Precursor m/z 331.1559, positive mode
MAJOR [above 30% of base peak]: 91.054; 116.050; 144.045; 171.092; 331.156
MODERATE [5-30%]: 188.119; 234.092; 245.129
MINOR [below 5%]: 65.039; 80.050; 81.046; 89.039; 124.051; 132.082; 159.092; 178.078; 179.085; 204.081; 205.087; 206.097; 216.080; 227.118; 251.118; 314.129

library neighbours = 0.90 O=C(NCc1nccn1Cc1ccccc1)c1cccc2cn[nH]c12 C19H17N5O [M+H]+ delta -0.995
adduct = [M+H]+
neutral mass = 330.1481
formula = C20H18N4O
rdbe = 14
smiles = O=C(NCc1nccn1Cc1ccccc1)c1cccc2cc[nH]c12
instrument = Bruker timsTOF Pro 2
collision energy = stepped 20/40/60 eV
ccs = 180.1
